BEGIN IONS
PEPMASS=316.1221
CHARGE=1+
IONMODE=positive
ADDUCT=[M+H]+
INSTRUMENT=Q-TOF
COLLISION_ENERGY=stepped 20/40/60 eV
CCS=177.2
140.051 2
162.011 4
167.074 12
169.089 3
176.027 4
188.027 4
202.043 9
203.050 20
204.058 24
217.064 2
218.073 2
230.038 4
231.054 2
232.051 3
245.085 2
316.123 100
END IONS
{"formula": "C17H18ClN3O", "smiles": "NC1CCN(C(=O)c2cc(C3CC3)nc3ccc(Cl)cc23)C1"}
